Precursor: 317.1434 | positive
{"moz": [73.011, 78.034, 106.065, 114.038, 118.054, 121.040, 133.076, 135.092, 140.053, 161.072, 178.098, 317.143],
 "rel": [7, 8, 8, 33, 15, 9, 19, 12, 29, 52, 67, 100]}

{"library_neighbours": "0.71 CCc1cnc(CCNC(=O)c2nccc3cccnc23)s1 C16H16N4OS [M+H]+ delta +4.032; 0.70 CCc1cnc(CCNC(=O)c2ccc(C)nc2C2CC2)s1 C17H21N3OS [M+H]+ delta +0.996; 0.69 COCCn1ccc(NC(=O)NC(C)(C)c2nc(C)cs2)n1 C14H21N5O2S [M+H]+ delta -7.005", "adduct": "[M+H]+", "candidate_formulas": "C16H20N4OS (+1.1 ppm), C14H22FN2O3P (+2.9 ppm), C18H21ClN2O (+6.0 ppm), C8H16F4N8O (-6.9 ppm); 42 CHNOPSFCl formulas within 10 ppm", "formula": "C16H20N4OS", "fragments": "178.098 C9H12N3O+, 161.072 C9H9N2O+, 114.038 C5H8NS+", "smiles": "Cc1nc(C)c(C(C)NC(=O)c2ccc(NC3CC3)nc2)s1", "instrument": "Bruker timsTOF Pro 2", "collision_energy": "stepped 20/40/60 eV", "ccs": "184.8"}
